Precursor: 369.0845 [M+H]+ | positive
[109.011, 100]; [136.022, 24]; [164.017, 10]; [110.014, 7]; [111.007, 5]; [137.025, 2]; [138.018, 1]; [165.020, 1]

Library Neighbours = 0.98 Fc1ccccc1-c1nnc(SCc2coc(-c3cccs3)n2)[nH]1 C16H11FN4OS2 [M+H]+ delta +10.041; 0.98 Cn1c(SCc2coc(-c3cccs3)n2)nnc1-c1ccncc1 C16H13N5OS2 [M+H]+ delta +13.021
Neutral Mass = 368.0766
Formula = C18H16N4OS2
Fragments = 164.017 C8H6NOS+, 136.022 C7H6NS+
Rdbe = 13
Groups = thioether, benzene ring, thiophene
Name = 4-methyl-3-(3-methylphenyl)-5-({[2-(thiophen-2-yl)-1,3-oxazol-4-yl]methyl}sulfanyl)-4H-1,2,4-triazole
Smiles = Cc1cccc(-c2nnc(SCc3coc(-c4cccs4)n3)n2C)c1
Instrument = Bruker timsTOF Pro 2
Collision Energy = 40 eV
Ccs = 188.6
